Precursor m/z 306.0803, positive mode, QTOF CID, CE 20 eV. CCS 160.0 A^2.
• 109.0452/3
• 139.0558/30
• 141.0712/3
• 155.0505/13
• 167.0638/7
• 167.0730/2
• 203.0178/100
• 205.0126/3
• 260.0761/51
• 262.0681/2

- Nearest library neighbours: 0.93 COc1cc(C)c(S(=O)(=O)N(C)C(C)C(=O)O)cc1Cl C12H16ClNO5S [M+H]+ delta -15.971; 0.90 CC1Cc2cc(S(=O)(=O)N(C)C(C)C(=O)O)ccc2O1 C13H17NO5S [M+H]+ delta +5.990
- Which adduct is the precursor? [M+H]+
- Neutral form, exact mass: 305.0733
- Top-ranked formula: C12H16FNO5S
- Peak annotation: 260.0761 C11H15FNO3S+; 203.0178 C8H8FO3S+; 139.0558 C8H8FO+
- From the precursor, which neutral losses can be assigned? CH2O2 (formic acid (or H2O + CO)) to 260.0761
- Top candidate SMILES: COc1ccc(S(=O)(=O)N(C)C(C)C(=O)O)c(C)c1F
